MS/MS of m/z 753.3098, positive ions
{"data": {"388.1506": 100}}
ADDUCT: [2M+Na]+
FORMULA: C18H19N7O2
INSTRUMENT: Bruker timsTOF Pro 2
COLLISION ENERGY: 40 eV
CCS: 256.1
